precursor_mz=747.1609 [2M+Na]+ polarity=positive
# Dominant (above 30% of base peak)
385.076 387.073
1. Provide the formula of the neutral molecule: C18H19ClN2O2S
2. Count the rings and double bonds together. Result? 10
3. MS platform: Bruker timsTOF Pro 2
4. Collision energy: 20 eV
5. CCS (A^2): 267.3
